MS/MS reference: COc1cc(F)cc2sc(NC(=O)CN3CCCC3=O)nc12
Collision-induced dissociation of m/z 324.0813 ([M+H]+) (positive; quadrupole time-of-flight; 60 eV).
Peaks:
mass	intensity	ion
68.050	0.06	C4H6N+
69.034	0.15	C4H5O+
70.066	0.42	C4H8N+
98.061	1.00	C5H8NO+
113.994	0.03
129.005	0.10
157.000	0.05
184.011	0.61	C7H5FN2OS+
199.034	0.08	C8H8FN2OS+
